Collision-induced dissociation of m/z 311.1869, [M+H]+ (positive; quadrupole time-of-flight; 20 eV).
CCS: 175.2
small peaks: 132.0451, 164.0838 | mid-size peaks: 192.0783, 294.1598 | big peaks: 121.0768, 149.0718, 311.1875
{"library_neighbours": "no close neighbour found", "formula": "C18H22N4O", "fragments": "294.1598 C18H20N3O+, 164.0838 C8H10N3O+, 149.0718 C8H9N2O+, 132.0451 C8H6NO+, 121.0768 C7H9N2+", "smiles": "NC(Cc1ccccn1)C(=O)NC1CNCC1c1ccccc1"}
